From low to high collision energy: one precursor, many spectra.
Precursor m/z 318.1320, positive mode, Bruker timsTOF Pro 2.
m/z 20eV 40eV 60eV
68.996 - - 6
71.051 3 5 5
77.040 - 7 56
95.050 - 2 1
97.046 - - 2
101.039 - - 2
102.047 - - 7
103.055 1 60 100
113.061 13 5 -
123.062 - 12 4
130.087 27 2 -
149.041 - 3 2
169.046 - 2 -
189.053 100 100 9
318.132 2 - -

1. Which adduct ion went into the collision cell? [M+H]+
2. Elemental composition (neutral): C15H18F3NO3
3. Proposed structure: CC(NC(=O)CC1CCCO1)c1ccc(OC(F)(F)F)cc1
